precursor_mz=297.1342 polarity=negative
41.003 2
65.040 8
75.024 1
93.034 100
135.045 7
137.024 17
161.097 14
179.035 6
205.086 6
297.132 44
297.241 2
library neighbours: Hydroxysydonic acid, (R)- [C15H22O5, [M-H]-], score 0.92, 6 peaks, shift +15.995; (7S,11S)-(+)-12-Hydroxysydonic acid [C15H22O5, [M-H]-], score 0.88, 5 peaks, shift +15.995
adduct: [M-H]-
candidate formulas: C15H22O6 (-0.5 ppm), C11H19ClN8 (-2.2 ppm), C10H23ClN4O4 (+2.3 ppm); 16 CHNOPSFCl formulas within 5 ppm
formula: C15H22O6
fragments: 161.097 C11H13O-, 137.024 C7H5O3-, 93.034 C6H5O-
groups: carboxylic acid, phenol, alcohol, benzene ring
smiles: CC(O)(CO)CCCC(C)(O)c1ccc(C(=O)O)cc1O
name: 3-hydroxy-4-(2,6,7-trihydroxy-6-methylheptan-2-yl)benzoic acid
instrument: Orbitrap ID-X, MSn scans merged into one pseudo-MS2
collision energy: NCE 20/40/45/60 merged
